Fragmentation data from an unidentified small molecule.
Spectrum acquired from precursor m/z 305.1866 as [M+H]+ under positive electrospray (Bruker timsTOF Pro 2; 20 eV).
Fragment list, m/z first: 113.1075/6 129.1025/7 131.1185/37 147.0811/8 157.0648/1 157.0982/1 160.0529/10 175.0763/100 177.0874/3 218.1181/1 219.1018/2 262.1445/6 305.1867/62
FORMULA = C17H24N2O3
NAME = 2-{4-[2-(4-methoxyphenyl)cyclopropanecarbonyl]piperazin-1-yl}ethan-1-ol
SMILES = COc1ccc(C2CC2C(=O)N2CCN(CCO)CC2)cc1
